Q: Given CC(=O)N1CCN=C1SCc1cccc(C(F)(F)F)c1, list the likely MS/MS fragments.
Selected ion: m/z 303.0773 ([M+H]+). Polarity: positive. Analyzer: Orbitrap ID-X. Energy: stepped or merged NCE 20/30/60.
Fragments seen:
159.0414 100 C8H6F3+
261.0669 75 C11H12F3N2S+
303.0768 13 C13H14F3N2OS+
109.0444 6 C7H6F+
